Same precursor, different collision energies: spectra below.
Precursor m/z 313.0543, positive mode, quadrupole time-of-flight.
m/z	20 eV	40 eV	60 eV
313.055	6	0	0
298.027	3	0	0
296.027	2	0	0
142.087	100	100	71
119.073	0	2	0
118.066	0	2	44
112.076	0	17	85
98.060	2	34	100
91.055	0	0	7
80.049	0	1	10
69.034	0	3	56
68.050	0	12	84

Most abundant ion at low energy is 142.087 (C7H12NO2+); at high energy it is 98.060 (C5H8NO+).
Determine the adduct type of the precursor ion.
[M+H]+
Assigned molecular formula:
C13H17BrN2O2
Library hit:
N-{2-[(3-bromophenyl)amino]ethyl}oxolane-3-carboxamide
Candidate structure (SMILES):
O=C(NCCNc1cccc(Br)c1)C1CCOC1
